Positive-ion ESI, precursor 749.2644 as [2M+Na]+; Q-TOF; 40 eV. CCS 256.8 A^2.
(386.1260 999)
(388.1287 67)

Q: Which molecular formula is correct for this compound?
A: C16H21N5O3S
Q: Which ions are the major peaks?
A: 386.1260 C16H21N5NaO3S+
